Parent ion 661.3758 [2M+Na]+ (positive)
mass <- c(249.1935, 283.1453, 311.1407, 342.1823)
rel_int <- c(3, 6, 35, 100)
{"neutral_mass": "319.1930", "formula": "C14H29N3O3S", "fragments": "342.1823 C14H29N3NaO3S+; 283.1453 C12H24N2NaO2S+; 249.1935 C13H26N2NaO+", "smiles": "CC(C)(CC)C1CCC(NC(=O)CNS(=O)(=O)NC)CC1", "instrument": "Bruker timsTOF Pro 2", "collision_energy": "40 eV", "ccs": "269.4"}
